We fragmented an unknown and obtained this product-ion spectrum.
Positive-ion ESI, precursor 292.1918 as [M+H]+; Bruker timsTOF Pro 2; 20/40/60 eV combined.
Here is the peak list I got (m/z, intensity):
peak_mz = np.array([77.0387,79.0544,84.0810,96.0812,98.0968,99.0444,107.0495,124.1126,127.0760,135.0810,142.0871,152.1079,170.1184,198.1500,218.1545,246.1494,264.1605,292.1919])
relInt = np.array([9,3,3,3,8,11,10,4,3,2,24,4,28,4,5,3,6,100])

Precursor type [M+H]+; M(neutral) = 292.1918 - 1.0073 = 291.1845 Da.
Filtering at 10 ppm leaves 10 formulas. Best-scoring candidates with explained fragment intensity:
C17H25NO3 +3.7 ppm, 100%
C11H26N5O2P +7.3 ppm, 84%
C10H22FN7O2 +9.0 ppm, 76%
Best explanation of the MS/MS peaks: C17H25NO3 (+3.7 ppm, RDBE 6).
Here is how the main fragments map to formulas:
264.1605 C15H22NO3+, loss of ethylene (C2H4)
218.1545 C14H20NO+, loss of C3H6O2 (methyl acetate or propionic acid)
198.1500 C11H20NO2+, loss of C6H6O
170.1184 C9H16NO2+, loss of C8H10O
142.0871 C7H12NO2+, loss of C10H14O
107.0495 C7H7O+, loss of C10H19NO2
99.0444 C5H7O2+, loss of C12H19NO
98.0968 C6H12N+, loss of C11H14O3
77.0387 C6H5+, loss of C11H21NO3; phenyl
Pretty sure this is CCOC(=O)C1CCCN(CCCOc2ccccc2)C1 - formula checks out as C17H25NO3.
